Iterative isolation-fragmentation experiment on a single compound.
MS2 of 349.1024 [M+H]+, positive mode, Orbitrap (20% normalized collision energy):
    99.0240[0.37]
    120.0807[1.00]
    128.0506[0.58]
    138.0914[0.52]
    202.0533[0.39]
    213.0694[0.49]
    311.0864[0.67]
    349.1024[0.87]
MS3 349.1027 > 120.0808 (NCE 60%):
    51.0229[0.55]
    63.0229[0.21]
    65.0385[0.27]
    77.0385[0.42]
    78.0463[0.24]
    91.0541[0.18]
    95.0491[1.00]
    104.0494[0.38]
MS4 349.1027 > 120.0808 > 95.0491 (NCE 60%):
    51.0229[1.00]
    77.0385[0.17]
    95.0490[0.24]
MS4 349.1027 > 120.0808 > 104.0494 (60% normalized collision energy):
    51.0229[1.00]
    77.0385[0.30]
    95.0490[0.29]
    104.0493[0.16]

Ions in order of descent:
C14H19F2N2O4S+ -(C6H9F2NO4S)-> C8H10N+ -(CH4)-> C7H6N+
Formula	C14H18F2N2O4S
Smiles	CN(C)c1cccc(S(=O)(=O)N2CCC(F)(F)C(C(=O)O)C2)c1
